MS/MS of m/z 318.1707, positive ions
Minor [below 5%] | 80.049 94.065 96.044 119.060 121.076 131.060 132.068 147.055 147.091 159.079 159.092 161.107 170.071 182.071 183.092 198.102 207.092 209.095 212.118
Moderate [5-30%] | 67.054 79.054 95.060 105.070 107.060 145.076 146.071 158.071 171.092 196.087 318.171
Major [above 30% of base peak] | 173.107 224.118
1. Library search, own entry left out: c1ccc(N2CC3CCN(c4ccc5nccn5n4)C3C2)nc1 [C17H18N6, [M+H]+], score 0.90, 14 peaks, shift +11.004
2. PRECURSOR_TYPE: [M+H]+
3. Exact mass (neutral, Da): 317.1640
4. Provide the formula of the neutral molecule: C19H19N5
5. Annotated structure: c1ccc(N2CC3CCN(c4cnc5ccccc5n4)C3C2)nc1
6. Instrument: Orbitrap ID-X
7. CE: 45% (normalized)
